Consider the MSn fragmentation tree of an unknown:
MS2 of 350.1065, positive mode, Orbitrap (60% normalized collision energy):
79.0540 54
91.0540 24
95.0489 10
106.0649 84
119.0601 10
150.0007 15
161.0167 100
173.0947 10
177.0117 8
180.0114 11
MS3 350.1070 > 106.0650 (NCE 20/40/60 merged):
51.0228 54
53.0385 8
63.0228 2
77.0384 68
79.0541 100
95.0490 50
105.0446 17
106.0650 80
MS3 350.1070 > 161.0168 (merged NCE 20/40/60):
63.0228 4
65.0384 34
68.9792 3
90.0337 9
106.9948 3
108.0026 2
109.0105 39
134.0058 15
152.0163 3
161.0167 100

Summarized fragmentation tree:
C18H16N5OS+ -(C11H8N4OS)-> C7H8N+
Which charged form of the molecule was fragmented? [M+H]+. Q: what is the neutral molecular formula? C18H15N5OS. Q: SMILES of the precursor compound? CC(=O)c1nnc(-c2nc3ccccc3s2)n1Nc1ccc(C)cc1.
